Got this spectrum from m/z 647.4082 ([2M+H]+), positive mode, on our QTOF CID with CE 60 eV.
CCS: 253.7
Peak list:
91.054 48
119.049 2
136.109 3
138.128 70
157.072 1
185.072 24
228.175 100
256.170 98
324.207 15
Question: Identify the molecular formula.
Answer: C20H25N3O
Question: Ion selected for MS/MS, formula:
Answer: C40H51N6O2+
Question: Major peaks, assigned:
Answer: 256.170 C17H22NO+, 228.175 C16H22N+, 138.128 C9H16N+
Question: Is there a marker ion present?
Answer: 91.054 = benzyl/tropylium
Question: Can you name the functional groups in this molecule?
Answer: amide, benzene ring, piperidine, pyrazole
Question: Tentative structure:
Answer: C1CCC2CCCCC2N1C(=O)c1ccc(Cn2cccn2)cc1
